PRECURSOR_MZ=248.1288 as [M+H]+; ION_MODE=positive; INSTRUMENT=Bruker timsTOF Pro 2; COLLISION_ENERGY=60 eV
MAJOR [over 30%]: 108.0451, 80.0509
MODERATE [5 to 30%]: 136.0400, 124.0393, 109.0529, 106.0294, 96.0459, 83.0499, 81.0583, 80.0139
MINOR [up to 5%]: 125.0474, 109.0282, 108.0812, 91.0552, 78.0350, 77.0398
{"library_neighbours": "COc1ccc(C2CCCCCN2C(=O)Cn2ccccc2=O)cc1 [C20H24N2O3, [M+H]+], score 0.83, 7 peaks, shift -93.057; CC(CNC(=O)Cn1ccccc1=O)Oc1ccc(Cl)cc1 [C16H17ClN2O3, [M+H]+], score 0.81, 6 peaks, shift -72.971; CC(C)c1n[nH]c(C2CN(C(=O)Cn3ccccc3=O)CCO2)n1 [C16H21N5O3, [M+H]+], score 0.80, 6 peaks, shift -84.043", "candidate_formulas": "C14H17NO3 (+2.8 ppm), C8H18N5O2P (+6.9 ppm), C7H14FN7O2 (+9.0 ppm); 9 CHNOPSFCl formulas within 10 ppm", "formula": "C14H17NO3", "fragments": "136.0400 C7H6NO2+, 109.0529 C6H7NO+, 108.0451 C6H6NO+, 106.0294 C6H4NO+, 96.0459 C5H6NO+, 83.0499 C5H7O+, 80.0509 C5H6N+, 80.0139 C4H2NO+", "smiles": "CC1CC1C(=O)Nc1ccc2c(c1)OCCCO2"}
